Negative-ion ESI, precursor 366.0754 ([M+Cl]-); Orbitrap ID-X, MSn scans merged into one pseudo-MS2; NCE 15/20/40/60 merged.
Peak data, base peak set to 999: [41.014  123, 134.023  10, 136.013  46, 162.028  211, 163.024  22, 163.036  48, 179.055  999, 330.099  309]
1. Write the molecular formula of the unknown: C13H13F4N5O
2. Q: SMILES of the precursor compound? Cc1cccc(NC(=O)NC(C)c2nc(C(F)(F)F)n[nH]2)c1F
